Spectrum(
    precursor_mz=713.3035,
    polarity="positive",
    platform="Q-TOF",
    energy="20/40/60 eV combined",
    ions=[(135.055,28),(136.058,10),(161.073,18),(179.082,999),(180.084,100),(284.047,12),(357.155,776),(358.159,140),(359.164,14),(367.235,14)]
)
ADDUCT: [2M+H]+
NEUTRAL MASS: 356.1485
FORMULA: C18H20N4O4
FRAGMENTS: 179.082 C9H11N2O2+
SMILES: C1C(=O)Nc2ccc(OC)cc2N1C(=O)c1n[nH]c2c1CC(C)OC2C
